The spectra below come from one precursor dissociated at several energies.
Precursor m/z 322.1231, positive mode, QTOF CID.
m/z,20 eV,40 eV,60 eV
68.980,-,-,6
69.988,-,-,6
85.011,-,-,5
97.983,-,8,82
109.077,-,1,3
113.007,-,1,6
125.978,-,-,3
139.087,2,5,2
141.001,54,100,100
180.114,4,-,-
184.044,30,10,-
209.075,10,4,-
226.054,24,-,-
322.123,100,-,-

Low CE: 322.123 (C15H20N3O3S+) most intense. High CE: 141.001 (C6H5O2S+) most intense.
- What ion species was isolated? [M+H]+
- Assign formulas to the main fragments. 226.054 C10H12NO3S+, 184.044 C8H10NO2S+, 141.001 C6H5O2S+
- Molecular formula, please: C15H19N3O3S
- Annotation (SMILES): COc1csc(C(=O)N2CCOCC2c2c(C)n[nH]c2C)c1
